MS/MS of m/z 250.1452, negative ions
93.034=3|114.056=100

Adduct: [M-H]-
Candidate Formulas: C14H21NO3 (+1.3 ppm), C7H21N7OS (-1.4 ppm), C12H18FN5 (-8.6 ppm); 8 CHNOPSFCl formulas within 10 ppm
Formula: C14H21NO3
Fragments: 114.056 C5H8NO2-
Smiles: CC1CCC(=CC(=O)N2CCC(C(=O)O)C2)CC1
Instrument: Bruker timsTOF Pro 2
Collision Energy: 60 eV
Ccs: 171.7
